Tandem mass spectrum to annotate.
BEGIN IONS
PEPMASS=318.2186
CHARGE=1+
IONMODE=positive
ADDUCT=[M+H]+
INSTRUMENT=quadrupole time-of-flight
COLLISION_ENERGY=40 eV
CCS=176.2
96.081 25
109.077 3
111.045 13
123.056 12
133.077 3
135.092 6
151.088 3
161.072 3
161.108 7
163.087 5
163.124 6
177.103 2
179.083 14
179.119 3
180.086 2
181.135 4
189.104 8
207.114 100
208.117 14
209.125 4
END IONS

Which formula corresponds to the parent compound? C18H27N3O2. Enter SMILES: CCn1ccnc1C1OCCCC1C(=O)N1CCC(C)=C(C)C1.
